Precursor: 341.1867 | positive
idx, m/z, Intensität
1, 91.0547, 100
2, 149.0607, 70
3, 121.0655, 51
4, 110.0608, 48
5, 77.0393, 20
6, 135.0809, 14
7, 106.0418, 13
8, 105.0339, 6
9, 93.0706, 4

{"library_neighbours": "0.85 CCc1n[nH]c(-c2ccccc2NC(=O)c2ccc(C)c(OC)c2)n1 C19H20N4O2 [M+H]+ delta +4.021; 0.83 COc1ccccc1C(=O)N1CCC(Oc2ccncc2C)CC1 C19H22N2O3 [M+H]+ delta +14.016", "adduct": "[M+H]+", "formula": "C20H24N2O3", "smiles": "C1(Oc2ccncc2C)CCN(C(=O)c2ccc(C)c(OC)c2)CC1", "instrument": "Bruker timsTOF Pro 2", "collision_energy": "60 eV", "ccs": "196.1"}
